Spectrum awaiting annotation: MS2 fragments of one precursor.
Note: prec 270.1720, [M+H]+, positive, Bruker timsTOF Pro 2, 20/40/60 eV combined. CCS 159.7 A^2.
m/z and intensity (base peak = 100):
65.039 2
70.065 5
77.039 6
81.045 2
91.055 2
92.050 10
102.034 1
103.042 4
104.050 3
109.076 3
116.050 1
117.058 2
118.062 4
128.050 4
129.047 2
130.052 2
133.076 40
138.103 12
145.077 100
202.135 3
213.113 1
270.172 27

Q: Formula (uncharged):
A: C15H19N5
Q: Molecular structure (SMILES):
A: CC(Cn1cccn1)NCc1nc2ccccc2n1C
